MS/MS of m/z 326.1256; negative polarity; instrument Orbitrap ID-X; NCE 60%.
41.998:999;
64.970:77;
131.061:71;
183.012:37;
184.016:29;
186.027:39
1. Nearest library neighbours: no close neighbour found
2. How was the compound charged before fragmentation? [M-H]-
3. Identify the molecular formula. C16H17N5O3
4. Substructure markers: 41.998 = cyanate
5. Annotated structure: CN1C(=O)NC2(CCN(C(=O)c3ccc4c(c3)ncn4C)C2)C1=O
